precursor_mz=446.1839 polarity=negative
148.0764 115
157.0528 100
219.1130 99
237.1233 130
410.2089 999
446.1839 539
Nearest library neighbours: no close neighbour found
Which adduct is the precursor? [M+Cl]-
Formulas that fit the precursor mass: C21H31F2N3OS (-2.7 ppm), C21H28F3N3O2 (+2.8 ppm), C23H29N3O4 (-3.2 ppm); 39 CHNOPSFCl formulas within 5 ppm
Proposed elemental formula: C23H29N3O4
Which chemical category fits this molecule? Organoheterocyclic compounds > Indoles and derivatives
Resolved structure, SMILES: CCOC(=O)c1c(C)[nH]c(CCC(=O)NCCc2c[nH]c3ccc(OC)cc23)c1C
Which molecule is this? ETHYL 5-(2-{[2-(5-METHOXY-1H-INDOL-3-YL)ETHYL]CARBAMOYL}ETHYL)-2,4-DIMETHYL-1H-PYRROLE-3-CARBOXYLATE
Instrument: Orbitrap ID-X, MSn scans merged into one pseudo-MS2
Which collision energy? stepped or merged NCE 15/20/40/60
